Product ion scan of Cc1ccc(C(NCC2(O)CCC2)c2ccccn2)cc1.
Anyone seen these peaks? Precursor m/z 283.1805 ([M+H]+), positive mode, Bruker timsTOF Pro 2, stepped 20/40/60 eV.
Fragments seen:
strong, over 30% at m/z 167.0735 / 182.0974.
medium, 5 to 30% at m/z 166.0654 / 181.0886.
weak, up to 5% at m/z 180.0811.
CCS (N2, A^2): 171.1
